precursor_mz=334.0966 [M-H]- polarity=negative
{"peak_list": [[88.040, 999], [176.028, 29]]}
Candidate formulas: C16H18ClN3O3 (+0.6 ppm), C13H22Cl2F3NO (+2.5 ppm), C9H14F5N5O3 (+6.6 ppm); 71 CHNOPSFCl formulas within 10 ppm. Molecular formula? C16H18ClN3O3. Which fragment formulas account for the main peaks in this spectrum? 88.040 C3H6NO2-. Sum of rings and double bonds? 9. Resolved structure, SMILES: Cc1nn(-c2ccc(Cl)cc2)c(C)c1CC(=O)NC(C)C(=O)O. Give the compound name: (2R)-2-{2-[1-(4-chlorophenyl)-3,5-dimethyl-1H-pyrazol-4-yl]acetamido}propanoic acid. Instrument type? Bruker timsTOF Pro 2. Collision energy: 40 eV. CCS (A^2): 182.4.
